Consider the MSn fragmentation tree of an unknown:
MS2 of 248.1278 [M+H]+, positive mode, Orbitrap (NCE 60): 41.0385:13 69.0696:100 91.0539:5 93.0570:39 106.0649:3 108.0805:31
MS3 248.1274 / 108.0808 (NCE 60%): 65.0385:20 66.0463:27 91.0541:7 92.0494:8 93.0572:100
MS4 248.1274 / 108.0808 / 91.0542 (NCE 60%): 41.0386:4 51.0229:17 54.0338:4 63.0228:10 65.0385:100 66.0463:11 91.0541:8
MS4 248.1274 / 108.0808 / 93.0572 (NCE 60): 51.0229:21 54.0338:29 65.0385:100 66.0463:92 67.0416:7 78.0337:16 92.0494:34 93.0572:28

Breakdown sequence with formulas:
C14H18NO3+, minus C7H8O3 gives C7H10N+, minus H3N gives C7H7+
C14H18NO3+, minus C7H8O3 gives C7H10N+, minus CH3 gives C6H7N+
formula	C14H17NO3
smiles	Cc1cc(NC(=O)C2CCCC2)ccc1C(=O)O
